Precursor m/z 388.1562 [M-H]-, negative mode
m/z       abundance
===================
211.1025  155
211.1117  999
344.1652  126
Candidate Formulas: C17H29ClN3O3P (-0.1 ppm), C24H23NO4 (+2.0 ppm), C14H33ClN3O3PS (-8.7 ppm), C16H24FN3O7 (+9.4 ppm); 95 CHNOPSFCl formulas within 10 ppm
Formula: C24H23NO4
Fragments: 344.1652 C23H22NO2-; 211.1117 C15H15O-
Neutral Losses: CO2 (carbon dioxide) to 344.1652
Name: 2-[3-(2-{3-[(3-methylphenyl)methoxy]phenyl}acetamido)phenyl]acetic acid
Smiles: Cc1cccc(COc2cccc(CC(=O)Nc3cccc(CC(=O)O)c3)c2)c1
Instrument: Bruker timsTOF Pro 2
Collision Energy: 20 eV
Ccs: 211.5
